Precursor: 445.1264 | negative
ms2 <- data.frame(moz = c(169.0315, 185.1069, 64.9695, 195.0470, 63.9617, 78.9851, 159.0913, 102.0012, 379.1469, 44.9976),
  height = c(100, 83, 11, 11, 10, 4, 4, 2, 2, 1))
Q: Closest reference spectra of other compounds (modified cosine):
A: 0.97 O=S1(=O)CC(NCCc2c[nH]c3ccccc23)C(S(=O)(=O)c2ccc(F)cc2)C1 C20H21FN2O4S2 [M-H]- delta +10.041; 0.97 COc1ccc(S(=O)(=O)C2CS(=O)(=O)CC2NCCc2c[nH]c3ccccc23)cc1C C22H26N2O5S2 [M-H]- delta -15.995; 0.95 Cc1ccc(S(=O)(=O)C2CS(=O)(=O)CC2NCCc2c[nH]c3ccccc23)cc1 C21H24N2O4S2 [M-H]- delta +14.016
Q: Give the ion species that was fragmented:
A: [M-H]-
Q: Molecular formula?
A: C22H26N2O4S2
Q: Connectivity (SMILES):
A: CCc1ccc(S(=O)(=O)C2CS(=O)(=O)CC2NCCc2c[nH]c3ccccc23)cc1
Q: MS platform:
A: Orbitrap ID-X
Q: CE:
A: 30% (normalized)
